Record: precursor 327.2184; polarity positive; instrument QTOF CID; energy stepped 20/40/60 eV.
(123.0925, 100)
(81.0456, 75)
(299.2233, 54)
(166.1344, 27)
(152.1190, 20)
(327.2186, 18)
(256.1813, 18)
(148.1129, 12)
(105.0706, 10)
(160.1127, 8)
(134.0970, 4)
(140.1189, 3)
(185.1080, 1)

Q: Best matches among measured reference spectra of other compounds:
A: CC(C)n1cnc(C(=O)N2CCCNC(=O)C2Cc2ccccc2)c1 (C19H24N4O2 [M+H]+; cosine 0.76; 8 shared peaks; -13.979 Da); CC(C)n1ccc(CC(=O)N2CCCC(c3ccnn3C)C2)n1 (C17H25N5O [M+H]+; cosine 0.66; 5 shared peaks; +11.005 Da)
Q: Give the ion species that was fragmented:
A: [M+H]+
Q: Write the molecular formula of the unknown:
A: C19H26N4O
Q: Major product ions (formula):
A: 299.2233 C18H27N4+; 123.0925 C7H11N2+; 81.0456 C4H5N2+
Q: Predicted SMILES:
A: CC(C)n1ccc(CN2CCCNC(=O)C2Cc2ccccc2)n1
